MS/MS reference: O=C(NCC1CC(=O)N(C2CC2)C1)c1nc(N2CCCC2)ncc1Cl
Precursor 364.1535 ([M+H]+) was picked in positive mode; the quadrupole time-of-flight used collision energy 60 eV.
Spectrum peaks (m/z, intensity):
30-100% | 140.002 [C5H3ClN3+] / 182.049 [C8H9ClN3+]
5-30% | 85.979 / 112.991 [C4H2ClN2+] / 128.001 [C4H3ClN3+] / 142.017 [C5H5ClN3+] / 153.022 [C7H6ClN2+]
0-5% | 100.991 / 139.006 [C6H4ClN2+] / 146.072 [C8H8N3+] / 147.080
Collision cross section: 179.9
